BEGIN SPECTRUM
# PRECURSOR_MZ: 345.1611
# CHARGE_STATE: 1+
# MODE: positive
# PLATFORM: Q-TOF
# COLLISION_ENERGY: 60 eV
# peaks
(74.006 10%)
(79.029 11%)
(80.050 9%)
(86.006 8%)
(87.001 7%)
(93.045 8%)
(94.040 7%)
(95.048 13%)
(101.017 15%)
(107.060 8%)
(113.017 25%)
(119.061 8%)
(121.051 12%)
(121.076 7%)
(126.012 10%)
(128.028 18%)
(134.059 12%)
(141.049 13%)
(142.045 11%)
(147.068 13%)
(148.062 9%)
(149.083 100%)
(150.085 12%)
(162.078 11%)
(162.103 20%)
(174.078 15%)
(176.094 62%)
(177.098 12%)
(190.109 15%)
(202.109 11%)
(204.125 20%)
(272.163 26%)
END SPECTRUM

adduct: [M+H]+
neutral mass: 344.1532
candidate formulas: C15H20N8S (+1.9 ppm), C9H22F2N8O2S (-4.7 ppm), C11H20N8O5 (-5.4 ppm); 62 CHNOPSFCl formulas within 10 ppm
formula: C15H20N8S
fragments: 204.125 C10H14N5+, 190.109 C9H12N5+, 176.094 C8H10N5+, 174.078 C8H8N5+, 149.083 C7H9N4+, 128.028 C4H6N3S+, 113.017 C4H5N2S+, 101.017 C3H5N2S+
smiles: CCc1nnc2ccc(N3CCCN(c4nc(C)ns4)CC3)nn12
